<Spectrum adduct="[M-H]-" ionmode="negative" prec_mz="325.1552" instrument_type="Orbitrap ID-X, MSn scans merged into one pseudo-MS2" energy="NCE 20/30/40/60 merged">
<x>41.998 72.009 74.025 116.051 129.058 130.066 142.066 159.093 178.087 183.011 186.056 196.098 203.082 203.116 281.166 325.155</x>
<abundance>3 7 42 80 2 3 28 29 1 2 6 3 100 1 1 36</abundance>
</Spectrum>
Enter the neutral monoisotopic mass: 326.1630. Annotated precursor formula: C19H21N2O3-. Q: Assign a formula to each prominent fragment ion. 203.082 C11H11N2O2-, 159.093 C10H11N2-, 142.066 C10H8N-, 116.051 C8H6N-, 74.025 C2H4NO2-. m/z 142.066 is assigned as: C10H8N-. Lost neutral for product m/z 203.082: C8H10O. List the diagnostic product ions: 74.025 = glycinate, 41.998 = cyanate. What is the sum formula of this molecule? C19H22N2O3. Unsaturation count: 10. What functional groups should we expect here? carboxylic acid; amide; benzene ring; indole. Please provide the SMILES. O=C(CC1=CCCCC1)NC(Cc1c[nH]c2ccccc12)C(=O)O.
